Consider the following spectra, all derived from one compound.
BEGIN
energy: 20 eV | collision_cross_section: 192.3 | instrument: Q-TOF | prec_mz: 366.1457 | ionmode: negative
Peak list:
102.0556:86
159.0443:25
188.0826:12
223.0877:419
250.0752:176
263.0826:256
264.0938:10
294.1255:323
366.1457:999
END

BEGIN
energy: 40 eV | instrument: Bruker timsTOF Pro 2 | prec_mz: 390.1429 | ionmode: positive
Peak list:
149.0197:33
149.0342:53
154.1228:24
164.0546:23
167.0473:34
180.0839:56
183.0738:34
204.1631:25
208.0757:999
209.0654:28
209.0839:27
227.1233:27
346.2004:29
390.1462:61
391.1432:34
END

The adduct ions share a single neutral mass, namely 367.1530 from 366.1457 as [M-H]-; 367.1537 from 390.1429 as [M+Na]+.
FORMULA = C20H21N3O4
FRAGMENTS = from the [M+Na]+ precursor, 208.0757 C14H10NO+, 183.0738 C6H12N2NaO3+, 149.0197 C6H6NaO3+
SMILES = COCC(=O)N(C)CC(=O)NC(c1cccnc1)c1cc2ccccc2o1
